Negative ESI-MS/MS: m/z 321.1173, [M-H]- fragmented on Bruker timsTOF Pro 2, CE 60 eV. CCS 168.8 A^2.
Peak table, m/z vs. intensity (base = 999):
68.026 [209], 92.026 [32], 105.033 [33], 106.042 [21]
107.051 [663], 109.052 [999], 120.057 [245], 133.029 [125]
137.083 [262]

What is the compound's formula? C15H16F2N4O2. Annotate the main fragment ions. 137.083 C6H9N4-, 120.057 C6H6N3-, 109.052 C4H5N4-. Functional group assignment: amide, benzene ring. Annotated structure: O=C(Cc1ccccc1OC(F)F)NC1(c2nnc[nH]2)CCC1.
